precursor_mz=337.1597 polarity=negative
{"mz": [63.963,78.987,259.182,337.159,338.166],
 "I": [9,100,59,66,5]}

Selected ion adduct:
[M-H]-
Proposed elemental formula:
C17H26N2O3S
What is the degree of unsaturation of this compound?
6
Predicted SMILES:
CC(C)C1CC(CNC(=O)CN(C)S(C)(=O)=O)c2ccccc21
What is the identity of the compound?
2-(N-methylmethanesulfonamido)-N-{[(1R,3S)-3-(propan-2-yl)-2,3-dihydro-1H-inden-1-yl]methyl}acetamide
Instrument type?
Bruker timsTOF Pro 2
Collision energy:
20 eV
CCS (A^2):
183.6
